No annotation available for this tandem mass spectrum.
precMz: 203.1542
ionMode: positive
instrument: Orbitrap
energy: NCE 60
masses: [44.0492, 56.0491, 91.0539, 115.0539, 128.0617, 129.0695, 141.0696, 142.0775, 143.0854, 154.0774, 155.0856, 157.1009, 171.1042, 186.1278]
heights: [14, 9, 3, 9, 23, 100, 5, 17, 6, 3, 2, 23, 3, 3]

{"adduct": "[M+H]+", "formula": "C13H18N2", "smiles": "NC1c2ccccc2CC12CCNCC2"}
